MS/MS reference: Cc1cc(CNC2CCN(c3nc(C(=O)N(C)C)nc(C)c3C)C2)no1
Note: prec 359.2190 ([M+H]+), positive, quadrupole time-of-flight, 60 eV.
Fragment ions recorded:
mz  intensity
93.0462  0.227
96.0449  0.075
105.0456  0.140
106.0610  0.107
119.0612  0.118
120.0664  0.179
121.0768  0.111
122.0731  0.124
133.0771  0.216
134.0730  0.438
135.0810  0.095
146.0719  0.160
147.0824  0.133
148.0874  0.203
157.0766  0.121
161.0851  0.109
162.0912  0.413
174.1023  0.119
175.0987  1.000
207.1246  0.155
